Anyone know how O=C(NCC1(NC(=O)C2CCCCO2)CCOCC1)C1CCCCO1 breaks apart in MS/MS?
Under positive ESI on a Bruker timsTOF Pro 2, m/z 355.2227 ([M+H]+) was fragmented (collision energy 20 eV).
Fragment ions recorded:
(355.223, 1.00)
(226.144, 0.84)
(196.134, 0.11)
(225.161, 0.08)
(337.213, 0.08)
(243.171, 0.06)
(97.065, 0.06)
(130.087, 0.03)
CCS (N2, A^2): 189.2
